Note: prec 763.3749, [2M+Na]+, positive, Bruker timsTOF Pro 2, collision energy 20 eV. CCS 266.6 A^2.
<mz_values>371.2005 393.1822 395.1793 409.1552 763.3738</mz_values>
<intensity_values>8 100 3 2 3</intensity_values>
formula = C18H30N2O4S
